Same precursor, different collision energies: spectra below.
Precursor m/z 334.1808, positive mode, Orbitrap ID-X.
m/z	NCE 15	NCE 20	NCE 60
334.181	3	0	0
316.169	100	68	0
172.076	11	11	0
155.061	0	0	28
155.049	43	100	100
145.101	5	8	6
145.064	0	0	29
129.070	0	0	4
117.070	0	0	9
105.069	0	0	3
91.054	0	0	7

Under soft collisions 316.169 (C22H22NO+) leads; under hard collisions 155.049 (C11H7O+) leads.
Fragmented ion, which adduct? [M+H]+
Predicted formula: C22H23NO2
What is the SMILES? CC(O)(CCc1ccccc1)CNC(=O)c1cccc2ccccc12
